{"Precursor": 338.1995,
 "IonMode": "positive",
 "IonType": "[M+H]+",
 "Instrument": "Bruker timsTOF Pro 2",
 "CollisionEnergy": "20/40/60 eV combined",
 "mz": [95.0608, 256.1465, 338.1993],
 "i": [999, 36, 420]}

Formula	C16H24FN5O2
Groups	amide, tertiary amine, pyrrolidine, pyrazole
Smiles	CNC(=O)C1(C(=O)NCC2CC(F)CN2Cc2cnn(C)c2)CC1
